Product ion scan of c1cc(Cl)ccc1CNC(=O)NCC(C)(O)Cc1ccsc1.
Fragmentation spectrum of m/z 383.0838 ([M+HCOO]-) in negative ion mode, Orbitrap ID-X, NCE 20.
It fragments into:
mz,intensity
44.9981,999
337.0786,836
239.0596,311
196.0441,94
383.0842,35
98.0250,22
